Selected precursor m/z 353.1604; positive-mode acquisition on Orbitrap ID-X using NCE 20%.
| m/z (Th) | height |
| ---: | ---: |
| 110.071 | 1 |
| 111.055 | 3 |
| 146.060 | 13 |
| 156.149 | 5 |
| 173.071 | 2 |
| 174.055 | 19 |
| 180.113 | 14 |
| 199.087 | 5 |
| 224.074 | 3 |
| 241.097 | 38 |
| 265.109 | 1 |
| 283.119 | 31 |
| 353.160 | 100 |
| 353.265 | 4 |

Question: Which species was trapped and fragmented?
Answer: [M+H]+
Question: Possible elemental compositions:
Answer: C15H25FO8 (-0.6 ppm), C15H24F3N2O2P (+1.1 ppm), C19H20N4O3 (-1.2 ppm), C16H26F2O4S (+3.2 ppm), C13H26Cl2N6O (-4.0 ppm); 29 CHNOPSFCl formulas within 5 ppm
Question: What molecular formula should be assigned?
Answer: C19H20N4O3
Question: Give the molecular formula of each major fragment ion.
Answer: 283.119 C15H15N4O2+, 241.097 C14H13N2O2+, 199.087 C12H11N2O+, 180.113 C9H14N3O+
Question: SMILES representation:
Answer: CC(C)c1nc(C2CN(C(=O)c3ccc4ccccc4n3)CCO2)no1
